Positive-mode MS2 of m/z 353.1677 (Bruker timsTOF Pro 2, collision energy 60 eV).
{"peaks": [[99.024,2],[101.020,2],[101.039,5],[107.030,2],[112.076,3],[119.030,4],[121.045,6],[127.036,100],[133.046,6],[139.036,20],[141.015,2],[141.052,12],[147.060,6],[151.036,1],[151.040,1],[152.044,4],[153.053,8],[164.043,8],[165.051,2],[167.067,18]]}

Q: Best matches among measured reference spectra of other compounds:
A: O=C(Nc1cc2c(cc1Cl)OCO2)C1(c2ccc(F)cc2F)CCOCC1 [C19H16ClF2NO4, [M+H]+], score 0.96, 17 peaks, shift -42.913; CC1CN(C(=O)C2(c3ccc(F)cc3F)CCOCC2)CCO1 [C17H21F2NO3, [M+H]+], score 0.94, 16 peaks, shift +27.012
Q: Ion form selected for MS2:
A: [M+H]+
Q: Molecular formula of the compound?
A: C18H22F2N2O3
Q: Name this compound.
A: 4-(2,4-difluorophenyl)-N-(2-methyl-6-oxopiperidin-3-yl)oxane-4-carboxamide
Q: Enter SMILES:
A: CC1NC(=O)CCC1NC(=O)C1(c2ccc(F)cc2F)CCOCC1
